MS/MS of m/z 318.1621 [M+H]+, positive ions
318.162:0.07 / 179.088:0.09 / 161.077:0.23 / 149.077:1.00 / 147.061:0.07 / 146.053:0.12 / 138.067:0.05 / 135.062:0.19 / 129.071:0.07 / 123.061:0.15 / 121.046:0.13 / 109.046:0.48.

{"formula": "C17H20FN3O2", "smiles": "c1(F)cccc(C2(C(=O)Nc3cnn(CC)c3)CCOCC2)c1", "name": "N-(1-ethyl-1H-pyrazol-4-yl)-4-(3-fluorophenyl)oxane-4-carboxamide", "instrument": "Bruker timsTOF Pro 2", "collision_energy": "40 eV", "ccs": "182.6"}
